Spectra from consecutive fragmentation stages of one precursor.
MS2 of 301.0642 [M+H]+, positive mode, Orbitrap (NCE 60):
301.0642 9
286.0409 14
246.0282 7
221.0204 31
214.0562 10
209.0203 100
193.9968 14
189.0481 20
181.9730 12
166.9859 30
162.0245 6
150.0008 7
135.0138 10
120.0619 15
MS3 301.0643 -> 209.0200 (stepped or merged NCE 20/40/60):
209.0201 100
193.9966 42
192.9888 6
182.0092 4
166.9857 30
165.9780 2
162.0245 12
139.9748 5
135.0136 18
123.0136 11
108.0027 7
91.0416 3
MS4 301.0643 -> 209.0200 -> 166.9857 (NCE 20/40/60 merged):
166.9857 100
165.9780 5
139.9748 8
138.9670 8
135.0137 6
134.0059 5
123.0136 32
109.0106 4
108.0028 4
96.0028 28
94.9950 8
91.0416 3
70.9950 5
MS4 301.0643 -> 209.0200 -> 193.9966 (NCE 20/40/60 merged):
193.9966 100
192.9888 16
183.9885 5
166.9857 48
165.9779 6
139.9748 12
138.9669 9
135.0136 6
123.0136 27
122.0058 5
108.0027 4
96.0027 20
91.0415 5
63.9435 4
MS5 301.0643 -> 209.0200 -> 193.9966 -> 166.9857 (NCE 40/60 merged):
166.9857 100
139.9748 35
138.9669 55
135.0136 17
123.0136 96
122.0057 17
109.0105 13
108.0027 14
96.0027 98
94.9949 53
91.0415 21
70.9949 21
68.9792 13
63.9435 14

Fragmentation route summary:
C13H15F2N2S2+ -(C4H6F2)-> C9H9N2S2+ -(C2H4N)-> C7H5NS2+
C13H15F2N2S2+ -(C4H6F2)-> C9H9N2S2+ -(CH3)-> C8H6N2S2+ -(CHN)-> C7H5NS2+
formula: C13H14F2N2S2
smiles: CSc1cccc2sc(N3CCC(F)(F)CC3)nc12
name: 2-(4,4-difluoropiperidin-1-yl)-4-(methylsulfanyl)-1,3-benzothiazole
